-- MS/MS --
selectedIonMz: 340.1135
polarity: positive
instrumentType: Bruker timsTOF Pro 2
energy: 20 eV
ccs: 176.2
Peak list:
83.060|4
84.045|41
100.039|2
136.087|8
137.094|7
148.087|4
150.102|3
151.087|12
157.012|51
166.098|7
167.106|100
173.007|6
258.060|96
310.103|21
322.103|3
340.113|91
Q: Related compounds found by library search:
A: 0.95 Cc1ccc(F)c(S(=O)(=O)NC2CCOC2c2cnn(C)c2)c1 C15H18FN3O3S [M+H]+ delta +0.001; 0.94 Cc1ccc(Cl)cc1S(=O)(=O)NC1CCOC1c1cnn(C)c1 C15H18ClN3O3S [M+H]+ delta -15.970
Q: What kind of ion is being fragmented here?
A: [M+H]+
Q: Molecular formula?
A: C15H18FN3O3S
Q: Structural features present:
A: sulfonamide, benzene ring, pyrazole, aryl fluoride
Q: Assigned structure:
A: n1(C)cc(C2OCCC2NS(=O)(=O)c2ccc(C)cc2F)cn1
